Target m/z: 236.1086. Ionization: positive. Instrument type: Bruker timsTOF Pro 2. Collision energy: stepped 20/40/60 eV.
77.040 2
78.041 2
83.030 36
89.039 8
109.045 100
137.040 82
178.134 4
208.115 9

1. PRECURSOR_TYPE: [M+H-NH3]+
2. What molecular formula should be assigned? C13H17FN2O2
3. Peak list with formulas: 208.115 C12H15FNO+; 137.040 C8H6FO+; 109.045 C7H6F+
4. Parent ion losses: CO (carbon monoxide) to 208.115
5. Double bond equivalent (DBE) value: 6
6. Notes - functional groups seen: amide; benzene ring; aryl fluoride
7. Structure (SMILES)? c1(C(=O)NC(C(N)=O)C(C)C)cc(C)cc(F)c1
